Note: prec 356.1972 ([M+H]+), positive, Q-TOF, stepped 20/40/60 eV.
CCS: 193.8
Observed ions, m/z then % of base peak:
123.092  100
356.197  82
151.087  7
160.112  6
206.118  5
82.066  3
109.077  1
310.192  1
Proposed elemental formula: C20H25N3O3. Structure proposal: Cc1nn(C)c(C)c1CC(=O)N1CCC(C(=O)O)(c2ccccc2)CC1.
